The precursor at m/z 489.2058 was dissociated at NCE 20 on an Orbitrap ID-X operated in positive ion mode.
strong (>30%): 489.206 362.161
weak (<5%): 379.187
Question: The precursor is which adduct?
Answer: [M+H]+
Question: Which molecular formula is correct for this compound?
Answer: C26H28N6O2S
Question: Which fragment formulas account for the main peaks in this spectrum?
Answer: 362.161 C20H20N5O2+
Question: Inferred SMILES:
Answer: CCCCOc1ccc(-c2cc3c4nnc(CCC(=O)NCCc5cccs5)n4ccn3n2)cc1
